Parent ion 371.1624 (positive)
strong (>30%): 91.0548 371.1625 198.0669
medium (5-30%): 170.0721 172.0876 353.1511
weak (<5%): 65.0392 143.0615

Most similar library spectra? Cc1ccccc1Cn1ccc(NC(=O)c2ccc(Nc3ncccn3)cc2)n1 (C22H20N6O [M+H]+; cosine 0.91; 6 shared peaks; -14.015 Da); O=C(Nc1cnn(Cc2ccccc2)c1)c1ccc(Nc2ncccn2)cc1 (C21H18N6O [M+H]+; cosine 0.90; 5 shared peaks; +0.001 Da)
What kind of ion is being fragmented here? [M+H]+
Elemental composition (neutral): C21H18N6O
Peak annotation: 198.0669 C11H8N3O+, 170.0721 C10H8N3+, 91.0548 C7H7+
Calculate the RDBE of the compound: 16
2D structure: O=C(Nc1ccn(Cc2ccccc2)n1)c1ccc(Nc2ncccn2)cc1
Annotated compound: N-(1-benzyl-1H-pyrazol-3-yl)-4-[(pyrimidin-2-yl)amino]benzamide
Instrument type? Bruker timsTOF Pro 2
CE: stepped 20/40/60 eV
Collision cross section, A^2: 197.9
